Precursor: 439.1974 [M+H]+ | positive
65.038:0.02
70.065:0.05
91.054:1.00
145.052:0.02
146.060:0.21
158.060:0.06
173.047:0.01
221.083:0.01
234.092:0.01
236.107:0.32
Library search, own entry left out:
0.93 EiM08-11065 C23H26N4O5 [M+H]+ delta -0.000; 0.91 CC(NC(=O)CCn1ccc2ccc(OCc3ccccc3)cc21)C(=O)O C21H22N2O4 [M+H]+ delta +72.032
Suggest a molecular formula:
C23H26N4O5
Which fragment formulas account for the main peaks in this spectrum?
236.107 C16H14NO+, 158.060 C10H8NO+, 146.060 C9H8NO+, 91.054 C7H7+, 70.065 C4H8N+
Identify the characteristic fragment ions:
91.054 = benzyl/tropylium
Chemical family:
Carboxylic acids and derivatives / Amino acids, peptides, and analogues
Does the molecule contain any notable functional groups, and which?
carboxylic acid; amide; urea; benzene ring; indole
What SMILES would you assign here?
c1c(OCc2ccccc2)ccc2ccn(CC(=O)NC(CCCNC(N)=O)C(=O)O)c12
State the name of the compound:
EiM08-12174
Instrument:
Orbitrap ID-X
Which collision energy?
NCE 60%
